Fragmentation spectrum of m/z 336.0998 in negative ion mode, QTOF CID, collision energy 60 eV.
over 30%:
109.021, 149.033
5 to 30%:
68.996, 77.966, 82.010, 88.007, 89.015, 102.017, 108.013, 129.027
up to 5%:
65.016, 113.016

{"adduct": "[M-H]-", "formula": "C13H18F3N3O2S", "smiles": "O=S(=O)(NCCC1=CCCCC1)c1cnn(CC(F)(F)F)c1", "name": "N-[2-(cyclohex-1-en-1-yl)ethyl]-1-(2,2,2-trifluoroethyl)-1H-pyrazole-4-sulfonamide"}
